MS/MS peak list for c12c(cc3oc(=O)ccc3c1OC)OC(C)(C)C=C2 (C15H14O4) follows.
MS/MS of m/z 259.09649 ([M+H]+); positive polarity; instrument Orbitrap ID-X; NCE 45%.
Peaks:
high	227.07070 [C14H11O3+] 229.05000 [C13H9O4+]
mid	201.05490 [C12H9O3+] 213.05503 [C13H9O3+] 243.06560 [C14H11O4+] 244.07354 [C14H12O4+] 259.09675 [C15H15O4+]
